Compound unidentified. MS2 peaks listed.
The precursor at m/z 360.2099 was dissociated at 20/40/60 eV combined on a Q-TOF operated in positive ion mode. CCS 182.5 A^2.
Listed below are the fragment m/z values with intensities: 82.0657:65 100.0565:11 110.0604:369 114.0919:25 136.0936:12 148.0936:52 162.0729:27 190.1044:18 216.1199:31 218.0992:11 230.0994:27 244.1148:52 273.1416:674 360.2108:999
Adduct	[M+H]+
Neutral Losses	C4H9NO (morpholine) to 273.1416
Formula	C17H27F2N3O3
Smiles	O=C1CC(C(=O)N2CCC(C(F)F)CC2)CN1CCN1CCOCC1
Name	4-[4-(difluoromethyl)piperidine-1-carbonyl]-1-[2-(morpholin-4-yl)ethyl]pyrrolidin-2-one
